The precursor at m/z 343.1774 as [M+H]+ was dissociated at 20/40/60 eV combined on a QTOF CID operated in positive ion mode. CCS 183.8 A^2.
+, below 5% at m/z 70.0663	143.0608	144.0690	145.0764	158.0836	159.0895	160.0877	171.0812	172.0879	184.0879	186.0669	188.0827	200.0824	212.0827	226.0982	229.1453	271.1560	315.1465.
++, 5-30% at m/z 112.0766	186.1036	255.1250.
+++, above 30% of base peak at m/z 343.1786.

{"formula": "C18H22N4O3", "smiles": "CCOC(=O)c1cnc2nc(C)ccc2c1N1CCN(C(C)=O)CC1"}
